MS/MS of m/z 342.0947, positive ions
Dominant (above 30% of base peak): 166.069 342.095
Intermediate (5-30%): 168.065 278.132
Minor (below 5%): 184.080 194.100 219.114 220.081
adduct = [M+H]+
candidate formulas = C8H18F3N3O6S (+1.7 ppm), C14H19N3O3S2 (+1.9 ppm), C10H15F3N5O3P (+2.8 ppm), C14H14ClF2N5O (+5.7 ppm); 82 CHNOPSFCl formulas within 10 ppm
formula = C14H19N3O3S2
precursor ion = C14H20N3O3S2+
fragments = 166.069 C9H12NS+
smiles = Cc1noc(C(C)S(=O)(=O)Cc2csc(C3CCCC3)n2)n1
instrument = Bruker timsTOF Pro 2
collision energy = 20 eV
ccs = 173.0
